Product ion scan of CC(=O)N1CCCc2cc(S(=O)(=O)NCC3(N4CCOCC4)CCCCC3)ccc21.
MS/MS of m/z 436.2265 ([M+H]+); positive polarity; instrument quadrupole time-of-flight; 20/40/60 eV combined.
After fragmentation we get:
88.076: 61,
132.081: 9,
148.076: 46,
174.092: 100,
190.087: 12,
238.054: 43,
349.158: 15,
436.228: 96
